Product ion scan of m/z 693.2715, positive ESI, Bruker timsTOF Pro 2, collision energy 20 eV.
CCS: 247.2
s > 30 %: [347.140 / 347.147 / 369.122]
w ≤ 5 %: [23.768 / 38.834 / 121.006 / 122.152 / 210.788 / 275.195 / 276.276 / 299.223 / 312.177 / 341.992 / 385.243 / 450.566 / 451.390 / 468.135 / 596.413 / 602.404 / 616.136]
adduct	[2M+H]+
formula	C18H19FN2O4
precursor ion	C36H39F2N4O8+
name	1-[4-(4-fluorophenyl)-1H-pyrrole-3-carbonyl]-3-(methoxymethyl)pyrrolidine-3-carboxylic acid
smiles	c1(C(=O)N2CCC(COC)(C(=O)O)C2)c[nH]cc1-c1ccc(F)cc1
